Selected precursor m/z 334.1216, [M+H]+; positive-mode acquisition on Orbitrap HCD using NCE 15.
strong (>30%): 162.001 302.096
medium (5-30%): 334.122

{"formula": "C16H19N3O3S", "smiles": "COC(=O)N1CCC(CNC(=O)c2ccc3ncsc3c2)CC1"}
